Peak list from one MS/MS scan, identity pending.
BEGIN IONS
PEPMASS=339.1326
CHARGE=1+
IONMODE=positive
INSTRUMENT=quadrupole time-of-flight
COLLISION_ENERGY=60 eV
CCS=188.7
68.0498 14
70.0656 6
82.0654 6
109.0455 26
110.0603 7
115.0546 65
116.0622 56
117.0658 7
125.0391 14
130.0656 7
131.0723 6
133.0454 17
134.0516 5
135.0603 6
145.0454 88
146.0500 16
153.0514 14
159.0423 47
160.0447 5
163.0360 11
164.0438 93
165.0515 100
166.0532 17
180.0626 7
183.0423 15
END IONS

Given [M+H]+, one obtains M = 339.1326 - 1.0073 = 338.1253 Da.
Searched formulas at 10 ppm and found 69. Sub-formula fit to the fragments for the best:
C12H15FN8O3 +0.6 ppm, 100%
C13H19N6O3P -0.9 ppm, 94%
C17H17F3N2O2 +3.3 ppm, 100%
C15H14N8O2 +4.0 ppm, 92%
Both C17H17F3N2O2 and C12H15FN8O3 annotate the same product ions, yet the formula is C17H17F3N2O2 (+3.3 ppm, RDBE 9).
Annotated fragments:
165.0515 C10H7F2+, loss of C7H11FN2O2
159.0423 C8H6F3+, loss of C9H12N2O2
133.0454 C9H6F+, loss of C8H12F2N2O2
116.0622 C9H8+, loss of C8H10F3N2O2
115.0546 C9H7+, loss of C8H11F3N2O2
Match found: C17H17F3N2O2 / Cc1noc(C)c1CC(=O)NC1CC1c1ccc(C(F)(F)F)cc1
